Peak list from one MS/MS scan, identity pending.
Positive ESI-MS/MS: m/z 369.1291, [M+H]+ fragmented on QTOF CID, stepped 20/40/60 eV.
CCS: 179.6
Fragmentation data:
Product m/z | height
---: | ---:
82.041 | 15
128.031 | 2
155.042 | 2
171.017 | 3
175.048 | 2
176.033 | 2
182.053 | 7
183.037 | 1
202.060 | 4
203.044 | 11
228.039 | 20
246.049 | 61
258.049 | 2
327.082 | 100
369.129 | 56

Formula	C15H15F3N6O2
Smiles	CC(C)n1ncnc1Cn1c(=O)c2ccc(C(F)(F)F)nc2n(C)c1=O
